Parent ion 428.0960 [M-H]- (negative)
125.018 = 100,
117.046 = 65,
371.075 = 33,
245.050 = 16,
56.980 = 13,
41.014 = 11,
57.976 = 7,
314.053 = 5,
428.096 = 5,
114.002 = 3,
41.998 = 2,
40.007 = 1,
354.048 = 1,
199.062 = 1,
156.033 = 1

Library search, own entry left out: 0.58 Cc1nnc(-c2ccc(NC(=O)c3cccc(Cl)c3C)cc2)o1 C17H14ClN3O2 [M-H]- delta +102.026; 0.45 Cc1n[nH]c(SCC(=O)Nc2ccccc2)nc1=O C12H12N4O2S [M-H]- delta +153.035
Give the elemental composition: C18H19N7O2S2
Interpreted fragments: 371.075 C16H15N6OS2-; 245.050 C11H9N4OS-; 125.018 C5H5N2S-; 56.980 C2HS-; 41.014 CHN2-
Identify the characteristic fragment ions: 41.998 = cyanate
Molecular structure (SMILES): CNC(=O)NC(=O)CSc1nnc(CSc2ccc(C)nn2)n1-c1ccccc1
Instrument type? Orbitrap ID-X, MSn scans merged into one pseudo-MS2
Which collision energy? NCE 15/20/40/60 merged
